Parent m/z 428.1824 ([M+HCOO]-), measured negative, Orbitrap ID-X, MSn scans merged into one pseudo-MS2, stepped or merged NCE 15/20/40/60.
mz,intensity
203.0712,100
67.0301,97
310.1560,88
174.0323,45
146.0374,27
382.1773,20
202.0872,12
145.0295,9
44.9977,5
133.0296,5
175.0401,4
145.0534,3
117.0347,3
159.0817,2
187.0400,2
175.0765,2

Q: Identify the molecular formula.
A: C21H25N3O4
Q: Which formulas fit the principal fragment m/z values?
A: 310.1560 C18H20N3O2-, 203.0712 C12H11O3-, 67.0301 C3H3N2-
Q: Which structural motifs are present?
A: amide, benzene ring, imidazole
Q: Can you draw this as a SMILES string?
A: CC(Oc1ccc2c(CCC)cc(=O)oc2c1)C(=O)NCCCn1ccnc1
Q: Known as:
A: N-[3-(1H-imidazol-1-yl)propyl]-2-[(2-oxo-4-propyl-2H-chromen-7-yl)oxy]propanamide
